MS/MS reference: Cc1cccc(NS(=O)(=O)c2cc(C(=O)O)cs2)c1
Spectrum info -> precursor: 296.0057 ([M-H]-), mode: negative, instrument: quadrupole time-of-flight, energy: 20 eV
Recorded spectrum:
80.981[9]
106.066[97]
170.028[100]
188.054[3]
296.005[19]
Collision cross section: 163.4
